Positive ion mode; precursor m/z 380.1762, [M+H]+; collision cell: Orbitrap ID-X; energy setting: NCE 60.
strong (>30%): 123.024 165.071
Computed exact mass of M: 379.1696
Ion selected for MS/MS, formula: C22H23FN3O2+
Fragment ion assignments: 165.071 C10H10FO+, 123.024 C7H4FO+
The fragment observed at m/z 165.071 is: C10H10FO+
Which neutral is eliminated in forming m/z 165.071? C12H13N3O
Which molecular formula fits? C22H22FN3O2
Rings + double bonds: 13
What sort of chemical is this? Organic oxygen compounds > Organooxygen compounds > Carbonyl compounds
What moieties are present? ketone, tertiary amine, benzene ring, imidazole, aryl fluoride
SMILES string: O=C(CCCN1CC=C(n2c(=O)[nH]c3ccccc32)CC1)c1ccc(F)cc1
What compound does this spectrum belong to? droperidol
